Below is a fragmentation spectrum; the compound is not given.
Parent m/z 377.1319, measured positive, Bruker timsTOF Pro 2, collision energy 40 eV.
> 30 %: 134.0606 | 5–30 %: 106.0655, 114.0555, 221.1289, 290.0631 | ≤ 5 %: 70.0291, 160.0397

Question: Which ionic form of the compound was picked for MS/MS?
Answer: [M+H]+
Question: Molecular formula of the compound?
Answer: C19H18F2N2O4
Question: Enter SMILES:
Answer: Cc1c(NC(=O)c2c(O)cc(F)cc2F)cccc1C(=O)N1CCOCC1
